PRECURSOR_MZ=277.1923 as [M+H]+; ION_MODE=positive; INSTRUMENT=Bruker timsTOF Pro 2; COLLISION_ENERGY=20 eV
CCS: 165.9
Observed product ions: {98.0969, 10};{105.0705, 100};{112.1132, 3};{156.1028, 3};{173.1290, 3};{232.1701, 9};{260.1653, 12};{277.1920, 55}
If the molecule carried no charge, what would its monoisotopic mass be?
276.1838
Which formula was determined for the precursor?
C16H25N2O2+
Main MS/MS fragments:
260.1653 C16H22NO2+, 232.1701 C15H22NO+, 173.1290 C8H17N2O2+, 105.0705 C8H9+, 98.0969 C6H12N+
Fragment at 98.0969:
C6H12N+
Precursor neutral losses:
H3N (ammonia) to 260.1653; CH3NO (formamide (or NH3 + CO)) to 232.1701
Based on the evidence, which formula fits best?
C16H24N2O2
In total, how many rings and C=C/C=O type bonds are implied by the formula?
6
Which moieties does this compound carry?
amide; primary amine; benzene ring; piperidine
Elucidated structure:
CC1CC(N)CCN1C(=O)COCCc1ccccc1
